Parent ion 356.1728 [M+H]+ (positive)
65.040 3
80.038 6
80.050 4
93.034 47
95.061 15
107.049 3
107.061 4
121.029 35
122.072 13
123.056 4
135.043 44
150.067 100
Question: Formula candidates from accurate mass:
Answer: C18H21N5O3 (+3.1 ppm), C16H23F2N5S (+3.7 ppm), C16H18FN9 (-3.9 ppm); 47 CHNOPSFCl formulas within 10 ppm
Question: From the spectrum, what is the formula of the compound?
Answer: C18H21N5O3
Question: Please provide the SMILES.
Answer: CCc1ncc(NC(=O)N2CCN(C(=O)c3cccc(O)c3)CC2)cn1
Question: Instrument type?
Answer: Bruker timsTOF Pro 2
Question: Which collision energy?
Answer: 60 eV
Question: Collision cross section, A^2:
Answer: 181.6
